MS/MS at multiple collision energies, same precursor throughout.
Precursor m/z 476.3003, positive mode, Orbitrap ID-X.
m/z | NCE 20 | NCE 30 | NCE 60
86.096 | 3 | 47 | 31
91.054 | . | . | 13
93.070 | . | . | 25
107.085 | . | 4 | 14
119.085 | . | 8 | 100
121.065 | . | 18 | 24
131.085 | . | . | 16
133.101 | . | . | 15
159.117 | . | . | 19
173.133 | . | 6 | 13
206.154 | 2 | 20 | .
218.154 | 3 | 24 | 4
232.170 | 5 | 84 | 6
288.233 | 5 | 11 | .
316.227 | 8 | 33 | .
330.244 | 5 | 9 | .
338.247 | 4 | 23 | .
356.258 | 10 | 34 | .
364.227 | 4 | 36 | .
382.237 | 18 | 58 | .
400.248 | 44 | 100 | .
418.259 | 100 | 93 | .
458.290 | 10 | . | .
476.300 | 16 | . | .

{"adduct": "[M+H]+", "fragments": "418.259 C24H36NO5+, 400.248 C24H34NO4+, 382.237 C24H32NO3+, 364.227 C24H30NO2+, 356.258 C23H34NO2+, 338.247 C23H32NO+, 316.227 C20H30NO2+, 107.085 C8H11+", "formula": "C27H41NO6", "class": "Macrolides and analogues", "smiles": "C1(C)=CC2C=C(C)C(C)C3C(CC(C)C)NC(=O)C23OC(=O)CC2OC(C)(C)OC2C(O)CC1"}
